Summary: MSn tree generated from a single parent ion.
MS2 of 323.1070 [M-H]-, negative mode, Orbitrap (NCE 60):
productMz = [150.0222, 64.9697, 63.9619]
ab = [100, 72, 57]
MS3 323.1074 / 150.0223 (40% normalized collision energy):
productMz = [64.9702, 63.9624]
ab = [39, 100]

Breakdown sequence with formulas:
C15H19N2O4S-, minus C11H11NO gives C4H8NO3S-
Suggest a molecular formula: C15H20N2O4S
2D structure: c1(C)ccc(S(=O)(=O)N2CCOCC2)cc1C(=O)NC1CC1
